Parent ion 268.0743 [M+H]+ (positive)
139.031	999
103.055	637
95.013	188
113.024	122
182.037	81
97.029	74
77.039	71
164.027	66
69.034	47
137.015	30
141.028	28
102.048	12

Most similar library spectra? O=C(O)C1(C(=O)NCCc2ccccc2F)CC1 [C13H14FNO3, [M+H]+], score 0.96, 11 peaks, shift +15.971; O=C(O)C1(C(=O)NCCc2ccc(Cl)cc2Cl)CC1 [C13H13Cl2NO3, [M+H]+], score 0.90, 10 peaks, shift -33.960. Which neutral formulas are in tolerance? C6H14ClN7OS (+0.4 ppm), C10H15ClFNO4 (-1.3 ppm), C13H14ClNO3 (+3.0 ppm), C11H10F5NO (-4.6 ppm), C6H8F3N7O2 (-8.0 ppm); 30 CHNOPSFCl formulas within 10 ppm. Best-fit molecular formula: C13H14ClNO3. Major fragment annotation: 182.037 C9H9ClNO+; 164.027 C9H7ClN+; 139.031 C8H8Cl+; 113.024 C5H5O3+; 103.055 C8H7+; 97.029 C5H5O2+; 95.013 C5H3O2+; 77.039 C6H5+. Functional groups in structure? carboxylic acid, amide, benzene ring, aryl chloride. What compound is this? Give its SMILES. C(=O)(NCCc1ccccc1Cl)C1(C(=O)O)CC1. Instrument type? Bruker timsTOF Pro 2. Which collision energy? 40 eV. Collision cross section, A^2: 156.1.
